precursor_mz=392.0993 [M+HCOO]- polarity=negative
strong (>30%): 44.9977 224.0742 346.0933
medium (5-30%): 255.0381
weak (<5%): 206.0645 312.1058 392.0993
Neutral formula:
C18H21NO2S2
Identify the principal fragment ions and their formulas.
346.0933 C18H20NO2S2-; 255.0381 C11H13NO2S2-; 224.0742 C11H14NO2S-
Tentative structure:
O=C(CSCc1ccccc1)NCC1(O)CCCc2sccc21
Instrument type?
Orbitrap ID-X
Which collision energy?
15% (normalized)
